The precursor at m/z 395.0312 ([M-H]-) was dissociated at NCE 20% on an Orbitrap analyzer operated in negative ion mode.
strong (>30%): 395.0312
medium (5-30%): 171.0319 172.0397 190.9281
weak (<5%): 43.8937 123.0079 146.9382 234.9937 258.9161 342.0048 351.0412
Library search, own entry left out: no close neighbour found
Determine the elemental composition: C17H11F3N2O4S
Key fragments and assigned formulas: 342.0048 C17H6F2NO3S-, 172.0397 C10H6NO2-, 171.0319 C10H5NO2-
Give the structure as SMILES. O=S(=O)(Nc1cccc(C(F)(F)F)c1)c1ccc2c(c1)-c1oncc1CO2
